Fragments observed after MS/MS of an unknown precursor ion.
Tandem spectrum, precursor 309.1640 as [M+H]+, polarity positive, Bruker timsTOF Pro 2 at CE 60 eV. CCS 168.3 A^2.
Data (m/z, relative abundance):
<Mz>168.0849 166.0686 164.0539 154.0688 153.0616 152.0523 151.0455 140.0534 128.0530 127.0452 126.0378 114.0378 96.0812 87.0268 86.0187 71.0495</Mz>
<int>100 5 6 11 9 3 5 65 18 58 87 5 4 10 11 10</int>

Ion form [M+H]+; neutral M computed as 309.1640 - 1.0073 = 308.1567.
26 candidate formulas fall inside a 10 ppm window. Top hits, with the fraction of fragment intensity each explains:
C16H24N2O2S +2.8 ppm, 99%
C9H21FN8OS +7.8 ppm, 98%
C11H22F2N6S -8.9 ppm, 95%
Formula C16H24N2O2S matches the most product ion signal (+2.8 ppm, 6 rings plus double bonds).
Going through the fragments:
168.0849 C9H14NS+, loss of C7H11NO2
164.0539 C9H10NS+, loss of C7H15NO2
154.0688 C8H12NS+, loss of C8H13NO2
153.0616 C8H11NS+, loss of C8H14NO2
140.0534 C7H10NS+, loss of C9H15NO2
128.0530 C6H10NS+, loss of C10H15NO2
127.0452 C6H9NS+, loss of C10H16NO2
126.0378 C6H8NS+, loss of C10H17NO2
71.0495 C4H7O+, loss of C12H18N2OS
Hit: 2-(1-{[3-(4,5-dimethyl-1,3-thiazol-2-yl)piperidin-1-yl]methyl}cyclopropyl)acetic acid, C16H24N2O2S, Cc1nc(C2CCCN(CC3(CC(=O)O)CC3)C2)sc1C
